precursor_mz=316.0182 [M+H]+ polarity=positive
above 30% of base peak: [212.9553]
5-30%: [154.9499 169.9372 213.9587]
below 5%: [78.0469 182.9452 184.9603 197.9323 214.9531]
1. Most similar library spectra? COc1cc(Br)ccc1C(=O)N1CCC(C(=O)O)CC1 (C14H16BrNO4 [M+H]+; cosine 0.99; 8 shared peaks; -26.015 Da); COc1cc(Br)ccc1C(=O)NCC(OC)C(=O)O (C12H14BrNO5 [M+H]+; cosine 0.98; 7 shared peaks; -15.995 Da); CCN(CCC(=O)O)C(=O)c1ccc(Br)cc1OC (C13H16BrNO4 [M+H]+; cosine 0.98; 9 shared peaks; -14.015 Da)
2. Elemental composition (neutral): C12H14BrNO4
3. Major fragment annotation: 212.9553 C8H6BrO2+, 197.9323 C7H3BrO2+, 169.9372 C6H3BrO+, 154.9499 C6H4Br+
4. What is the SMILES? COc1cc(Br)ccc1C(=O)NCCCC(=O)O
5. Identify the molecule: 4-[(4-bromo-2-methoxyphenyl)formamido]butanoic acid
6. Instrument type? Bruker timsTOF Pro 2
7. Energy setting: 40 eV
8. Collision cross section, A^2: 160.4
